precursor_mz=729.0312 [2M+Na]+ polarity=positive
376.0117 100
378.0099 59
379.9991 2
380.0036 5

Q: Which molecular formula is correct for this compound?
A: C16H13Cl2NO4
Q: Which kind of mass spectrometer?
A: Bruker timsTOF Pro 2
Q: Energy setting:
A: 40 eV
Q: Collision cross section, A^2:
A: 244.8
